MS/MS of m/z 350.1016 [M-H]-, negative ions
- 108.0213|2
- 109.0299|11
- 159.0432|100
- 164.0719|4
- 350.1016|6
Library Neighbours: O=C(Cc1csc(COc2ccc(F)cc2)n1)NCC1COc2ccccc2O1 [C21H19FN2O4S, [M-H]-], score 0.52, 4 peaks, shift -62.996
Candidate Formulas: C9H18F4N5O3P (+1.5 ppm), C18H16F3NO3 (+1.8 ppm), C13H19F2N3O4S (+7.0 ppm); 88 CHNOPSFCl formulas within 10 ppm
Formula: C18H16F3NO3
Smiles: c12ccccc1OC(CNC(=O)Cc1cccc(C(F)(F)F)c1)CO2
Instrument: Bruker timsTOF Pro 2
Collision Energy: stepped 20/40/60 eV
Ccs: 183.2
